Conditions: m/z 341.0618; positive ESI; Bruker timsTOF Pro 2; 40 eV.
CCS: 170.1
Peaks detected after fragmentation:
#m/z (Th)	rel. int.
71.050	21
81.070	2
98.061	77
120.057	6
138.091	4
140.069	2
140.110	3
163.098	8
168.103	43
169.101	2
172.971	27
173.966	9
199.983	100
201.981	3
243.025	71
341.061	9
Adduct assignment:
[M+H]+
Elemental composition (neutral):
C13H17BrN4O2
Inferred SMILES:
C1CN(C(=O)C2CCCO2)CCN1c1ncncc1Br
